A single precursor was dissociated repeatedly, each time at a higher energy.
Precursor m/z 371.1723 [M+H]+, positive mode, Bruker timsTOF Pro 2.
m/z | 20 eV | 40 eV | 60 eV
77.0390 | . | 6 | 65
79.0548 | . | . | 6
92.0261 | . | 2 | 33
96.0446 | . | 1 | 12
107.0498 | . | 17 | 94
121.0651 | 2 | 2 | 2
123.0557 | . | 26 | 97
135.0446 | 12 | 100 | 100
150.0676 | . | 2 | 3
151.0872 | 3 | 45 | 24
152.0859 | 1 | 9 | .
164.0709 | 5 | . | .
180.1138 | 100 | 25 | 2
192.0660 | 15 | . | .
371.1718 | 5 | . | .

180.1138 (C9H14N3O+) dominates at low energy and 135.0446 (C8H7O2+) at high energy.
Fragments	192.0660 C10H10NO3+; 180.1138 C9H14N3O+; 151.0872 C8H11N2O+; 135.0446 C8H7O2+; 123.0557 C6H7N2O+; 107.0498 C7H7O+; 96.0446 C5H6NO+; 77.0390 C6H5+
Formula	C19H22N4O4
Smiles	CCOc1ncnc2c1CN(C(=O)CNC(=O)c1cccc(OC)c1)CC2
